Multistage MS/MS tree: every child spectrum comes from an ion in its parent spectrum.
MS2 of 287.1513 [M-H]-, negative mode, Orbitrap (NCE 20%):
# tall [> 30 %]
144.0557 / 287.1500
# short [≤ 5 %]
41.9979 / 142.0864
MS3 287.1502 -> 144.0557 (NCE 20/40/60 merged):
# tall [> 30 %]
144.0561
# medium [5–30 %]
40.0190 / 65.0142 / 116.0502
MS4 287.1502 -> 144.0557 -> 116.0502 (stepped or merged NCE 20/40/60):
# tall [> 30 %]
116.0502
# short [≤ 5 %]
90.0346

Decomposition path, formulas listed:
C15H19N4O2- -(C7H13NO2)-> C8H6N3- -(N2)-> C8H6N-
Predicted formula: C15H20N4O2. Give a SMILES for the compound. CCC(C)C(CO)NC(=O)c1cc(-c2ccccn2)n[nH]1.
